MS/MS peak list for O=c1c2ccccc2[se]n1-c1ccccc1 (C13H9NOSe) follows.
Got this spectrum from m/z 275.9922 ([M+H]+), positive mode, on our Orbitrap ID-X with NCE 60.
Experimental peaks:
intense: 65.0386 155.9474 156.9552 183.9425 196.0760 | moderate: 92.0495 94.0414 95.0492 105.0335 167.0732 169.9507 [C6H4NSe+] 197.9456 [C7H4NOSe+]
